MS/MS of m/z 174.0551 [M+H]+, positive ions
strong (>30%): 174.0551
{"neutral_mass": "173.0477", "formula": "C10H7NO2", "instrument": "Orbitrap ID-X", "collision_energy": "20% (normalized)"}
